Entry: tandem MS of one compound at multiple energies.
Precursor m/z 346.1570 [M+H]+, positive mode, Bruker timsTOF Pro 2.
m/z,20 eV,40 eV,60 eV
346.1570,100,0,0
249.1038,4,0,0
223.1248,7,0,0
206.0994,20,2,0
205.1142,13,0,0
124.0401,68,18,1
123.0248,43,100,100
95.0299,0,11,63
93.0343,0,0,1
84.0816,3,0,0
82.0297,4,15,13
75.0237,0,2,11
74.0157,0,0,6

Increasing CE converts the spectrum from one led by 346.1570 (C18H21FN3O3+) to one led by 123.0248 (C7H4FO+).
FRAGMENTS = 206.0994 C12H13FNO+, 205.1142 C12H14FN2+, 123.0248 C7H4FO+, 95.0299 C6H4F+
FORMULA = C18H20FN3O3
SMILES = Cc1noc(C)c1C(=O)NC1CCN(C(=O)c2ccccc2F)CC1
